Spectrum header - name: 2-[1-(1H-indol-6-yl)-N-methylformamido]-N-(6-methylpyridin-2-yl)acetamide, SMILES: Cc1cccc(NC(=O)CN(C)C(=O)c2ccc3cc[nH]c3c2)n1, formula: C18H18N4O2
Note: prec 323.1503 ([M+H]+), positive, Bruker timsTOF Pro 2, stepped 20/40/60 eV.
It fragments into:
{"m_z": [89.0394,109.0765,116.0502,144.0452,215.0823,305.1401], "rel": [5.5,3.3,46.4,100.0,43.0,4.6], "ann": ["","C6H9N2+","C8H6N+","C9H6NO+","C12H11N2O2+","C18H17N4O+"]}
